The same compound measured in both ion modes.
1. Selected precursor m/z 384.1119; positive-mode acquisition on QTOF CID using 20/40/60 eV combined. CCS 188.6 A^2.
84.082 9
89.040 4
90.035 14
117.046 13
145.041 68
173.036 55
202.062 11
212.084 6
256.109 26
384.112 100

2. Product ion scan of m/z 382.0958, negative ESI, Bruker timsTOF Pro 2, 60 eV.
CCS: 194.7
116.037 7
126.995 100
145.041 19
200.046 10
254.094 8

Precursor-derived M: 383.1046 from 384.1119 as [M+H]+; 383.1031 from 382.0958 as [M-H]-.
{"formula": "C20H18ClN3O3", "fragments": "from the [M-H]- precursor, 254.094 C14H12N3O2-, 200.046 C10H6N3O2-, 145.041 C8H5N2O-, 126.995 C6H4ClO-", "smiles": "c12ccccc1c(=O)c(C(=O)N1CCC(Oc3ccccc3Cl)CC1)n[nH]2"}
